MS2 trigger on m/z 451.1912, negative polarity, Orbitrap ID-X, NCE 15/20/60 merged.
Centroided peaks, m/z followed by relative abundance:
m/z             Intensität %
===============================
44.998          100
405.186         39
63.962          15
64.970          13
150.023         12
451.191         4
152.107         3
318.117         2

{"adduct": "[M+HCOO]-", "formula": "C21H30N2O4S", "fragments": "405.186 C21H29N2O4S-; 150.023 C4H8NO3S-; 64.970 HO2S-; 63.962 O2S-", "groups": "amide, sulfonamide, benzene ring, morpholine", "smiles": "O1CCN(S(=O)(=O)Cc2ccccc2CNC(=O)CC2CC3CCC2C3)CC1"}
